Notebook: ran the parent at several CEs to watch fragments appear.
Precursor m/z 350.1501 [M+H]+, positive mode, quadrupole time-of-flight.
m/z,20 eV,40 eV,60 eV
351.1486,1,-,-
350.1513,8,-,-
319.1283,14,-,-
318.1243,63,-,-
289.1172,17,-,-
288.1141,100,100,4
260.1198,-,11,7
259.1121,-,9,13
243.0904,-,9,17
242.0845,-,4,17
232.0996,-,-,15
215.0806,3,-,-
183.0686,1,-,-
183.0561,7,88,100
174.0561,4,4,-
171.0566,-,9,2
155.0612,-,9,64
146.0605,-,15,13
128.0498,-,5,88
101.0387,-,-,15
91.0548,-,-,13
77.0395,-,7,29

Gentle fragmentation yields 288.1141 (C18H14N3O+) as the main ion, while stronger fragmentation makes 183.0561 (C11H7N2O+) the main ion.
Q: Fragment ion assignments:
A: 318.1243 C19H16N3O2+, 288.1141 C18H14N3O+, 260.1198 C17H14N3+, 183.0561 C11H7N2O+, 155.0612 C10H7N2+, 146.0605 C9H8NO+, 128.0498 C9H6N+, 101.0387 C8H5+
Q: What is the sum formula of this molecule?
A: C20H19N3O3
Q: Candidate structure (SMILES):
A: COCc1c(C(=O)Nc2ccc3c(c2)COC3)cnn1-c1ccccc1
